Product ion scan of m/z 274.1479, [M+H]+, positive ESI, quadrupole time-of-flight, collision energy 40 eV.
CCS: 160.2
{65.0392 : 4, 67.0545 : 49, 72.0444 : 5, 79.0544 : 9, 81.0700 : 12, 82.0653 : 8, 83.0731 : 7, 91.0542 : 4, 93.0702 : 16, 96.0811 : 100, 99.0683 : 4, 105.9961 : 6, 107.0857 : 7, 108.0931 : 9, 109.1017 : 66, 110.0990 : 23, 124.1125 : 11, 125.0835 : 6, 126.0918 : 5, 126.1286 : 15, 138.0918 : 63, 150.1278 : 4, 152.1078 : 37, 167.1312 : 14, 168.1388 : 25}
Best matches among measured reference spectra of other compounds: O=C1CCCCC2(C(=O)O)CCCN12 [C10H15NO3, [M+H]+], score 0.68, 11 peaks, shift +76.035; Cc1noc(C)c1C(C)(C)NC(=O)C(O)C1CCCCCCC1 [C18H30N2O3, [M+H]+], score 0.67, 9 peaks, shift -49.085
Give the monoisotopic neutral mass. 273.1399
Molecular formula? C13H23NO3S
Best-matching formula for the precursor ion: C13H24NO3S+
Fragment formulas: 152.1078 C9H14NO+, 138.0918 C8H12NO+, 109.1017 C8H13+, 96.0811 C6H10N+, 67.0545 C5H7+
Loss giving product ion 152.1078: C4H10O2S
Name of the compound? 1-{octahydro-1H-cyclopenta[b]pyridin-1-yl}-2-(propane-2-sulfonyl)ethan-1-one
Annotated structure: CC(C)S(=O)(=O)CC(=O)N1CCCC2CCCC21
